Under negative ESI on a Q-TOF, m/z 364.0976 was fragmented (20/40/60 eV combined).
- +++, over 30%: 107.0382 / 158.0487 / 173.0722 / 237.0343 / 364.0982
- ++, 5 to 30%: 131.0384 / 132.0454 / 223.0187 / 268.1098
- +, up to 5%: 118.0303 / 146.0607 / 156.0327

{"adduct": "[M-H]-", "neutral_mass": "365.1045", "precursor_ion": "C16H18N3O5S-", "fragments": "237.0343 C10H9N2O3S-; 223.0187 C9H7N2O3S-; 173.0722 C10H9N2O-", "formula": "C16H19N3O5S", "rdbe": "9", "groups": "carboxylic acid; methoxy; sulfonamide; benzene ring; piperidine; pyrazole", "smiles": "COc1ccccc1-n1cc(S(=O)(=O)N2CCCCC2C(=O)O)cn1"}
